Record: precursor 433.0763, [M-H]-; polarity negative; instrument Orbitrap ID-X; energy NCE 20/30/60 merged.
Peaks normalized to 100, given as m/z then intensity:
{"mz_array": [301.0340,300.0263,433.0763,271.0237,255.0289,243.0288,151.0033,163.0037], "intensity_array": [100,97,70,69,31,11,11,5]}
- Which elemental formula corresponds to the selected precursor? C20H17O11-
- Assigned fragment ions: 301.0340 C15H9O7-; 300.0263 C15H8O7-; 271.0237 C14H7O6-
- Which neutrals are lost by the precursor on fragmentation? C5H8O4 (an anhydropentose) to 301.0340
- Can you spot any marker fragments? 151.0033 = flavonoid A-ring RDA ion (1,3A-)
- What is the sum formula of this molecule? C20H18O11
- Predicted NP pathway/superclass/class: Shikimates and Phenylpropanoids; Flavonoids; Flavonols
- Functional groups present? phenol, alcohol, benzene ring
- SMILES: O=c1c(OC2OC(CO)C(O)C2O)c(-c2ccc(O)c(O)c2)oc2cc(O)cc(O)c12
- Name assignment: Avicularin
- Source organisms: Psidium guajava, Polygonum aviculare and 62 more
